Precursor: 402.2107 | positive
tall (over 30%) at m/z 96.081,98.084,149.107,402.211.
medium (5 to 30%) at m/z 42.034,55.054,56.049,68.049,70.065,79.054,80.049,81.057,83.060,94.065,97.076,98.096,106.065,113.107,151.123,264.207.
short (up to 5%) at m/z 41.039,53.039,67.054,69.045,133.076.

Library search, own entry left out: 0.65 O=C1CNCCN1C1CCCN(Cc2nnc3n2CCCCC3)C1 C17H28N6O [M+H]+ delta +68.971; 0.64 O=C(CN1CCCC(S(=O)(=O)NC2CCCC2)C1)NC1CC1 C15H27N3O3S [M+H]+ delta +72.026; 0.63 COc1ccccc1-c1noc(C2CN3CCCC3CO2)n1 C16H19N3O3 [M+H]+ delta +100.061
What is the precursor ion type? [M+H]+
Monoisotopic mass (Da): 401.2039
Which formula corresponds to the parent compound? C18H26F3N5O2
For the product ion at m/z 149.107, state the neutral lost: C9H14F3N3O2
Top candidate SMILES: CN1CCN(CC#CCOC2CCN(Cc3nnc(C(F)(F)F)o3)CC2)CC1
Which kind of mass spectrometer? Orbitrap ID-X, MSn scans merged into one pseudo-MS2
CE: merged NCE 20/40/45/60
